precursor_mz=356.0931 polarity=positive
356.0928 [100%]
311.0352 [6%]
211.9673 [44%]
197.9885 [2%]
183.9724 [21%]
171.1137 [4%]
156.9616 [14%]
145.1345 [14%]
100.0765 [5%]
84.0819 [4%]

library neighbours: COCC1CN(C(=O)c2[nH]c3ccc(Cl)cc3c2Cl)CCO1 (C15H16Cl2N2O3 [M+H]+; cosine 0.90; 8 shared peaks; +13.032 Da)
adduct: [M+H]+
candidate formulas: C12H22NO7PS (+1.0 ppm), C16H19Cl2N3O2 (+1.1 ppm), C9H20F2NO9P (+4.1 ppm); 111 CHNOPSFCl formulas within 10 ppm
formula: C16H19Cl2N3O2
name: {[4-(3,5-dichloro-1H-indole-2-carbonyl)morpholin-2-yl]methyl}dimethylamine
smiles: CN(C)CC1CN(C(=O)c2[nH]c3ccc(Cl)cc3c2Cl)CCO1
instrument: Bruker timsTOF Pro 2
collision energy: stepped 20/40/60 eV
ccs: 181.8
